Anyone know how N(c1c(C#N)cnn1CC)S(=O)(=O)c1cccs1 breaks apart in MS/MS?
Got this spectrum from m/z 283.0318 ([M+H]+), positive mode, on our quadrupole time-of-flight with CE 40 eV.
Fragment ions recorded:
peak_mz | Height | Ion
82.9951 | 15.8 | C4H3S+
85.0115 | 4.6 | C4H5S+
98.9903 | 27.7 | 
107.0357 | 20.7 | C4H3N4+
108.0433 | 100.0 | 
145.0518 | 10.3 | 
146.9576 | 46.1 | C4H3O2S2+
189.0237 | 17.2 | 
